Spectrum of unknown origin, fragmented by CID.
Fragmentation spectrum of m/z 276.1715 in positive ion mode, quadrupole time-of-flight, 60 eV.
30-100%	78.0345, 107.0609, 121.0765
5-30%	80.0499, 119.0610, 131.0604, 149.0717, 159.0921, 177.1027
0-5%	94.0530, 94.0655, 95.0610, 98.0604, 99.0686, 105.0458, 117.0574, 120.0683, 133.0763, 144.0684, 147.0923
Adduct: [M+H]+
Fragments: 149.0717 C8H9N2O+; 121.0765 C7H9N2+; 119.0610 C7H7N2+; 107.0609 C6H7N2+; 78.0345 C5H4N+
Formula: C15H21N3O2
Name: 1-(pyridin-2-yl)-3-(pyrrolidine-1-carbonyl)piperidin-3-ol
Smiles: O=C(N1CCCC1)C1(O)CCCN(c2ccccn2)C1
